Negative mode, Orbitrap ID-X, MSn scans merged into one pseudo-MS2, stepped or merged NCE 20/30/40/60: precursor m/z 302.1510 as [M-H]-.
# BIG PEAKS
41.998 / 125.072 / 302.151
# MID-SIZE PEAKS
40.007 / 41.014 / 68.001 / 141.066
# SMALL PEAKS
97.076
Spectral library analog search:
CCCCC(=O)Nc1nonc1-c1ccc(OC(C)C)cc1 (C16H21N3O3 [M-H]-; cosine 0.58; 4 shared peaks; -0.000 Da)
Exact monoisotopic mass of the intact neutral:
303.1583
Top-ranked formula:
C16H21N3O3
Formula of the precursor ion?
C16H20N3O3-
Substructure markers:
41.998 = cyanate
Compound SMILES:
CCCCC(=O)Nc1nonc1-c1ccc(OCC)c(C)c1
